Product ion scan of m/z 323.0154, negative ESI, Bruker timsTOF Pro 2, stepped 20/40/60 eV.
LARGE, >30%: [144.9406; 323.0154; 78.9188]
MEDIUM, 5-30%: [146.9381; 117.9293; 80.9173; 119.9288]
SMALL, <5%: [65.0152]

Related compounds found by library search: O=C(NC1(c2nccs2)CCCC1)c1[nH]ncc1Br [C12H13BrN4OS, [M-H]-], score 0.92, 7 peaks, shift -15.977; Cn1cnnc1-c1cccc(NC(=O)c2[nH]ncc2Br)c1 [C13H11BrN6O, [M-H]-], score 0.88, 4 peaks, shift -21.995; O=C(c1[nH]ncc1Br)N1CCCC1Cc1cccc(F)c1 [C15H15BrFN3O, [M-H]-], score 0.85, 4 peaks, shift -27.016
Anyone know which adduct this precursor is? [M-H]-
Determine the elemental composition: C12H13BrN4O2
Main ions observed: 144.9406 C3H2BrN2-; 78.9188 Br-; 65.0152 C3HN2-
Tentative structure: CCOc1ncccc1CNC(=O)c1[nH]ncc1Br
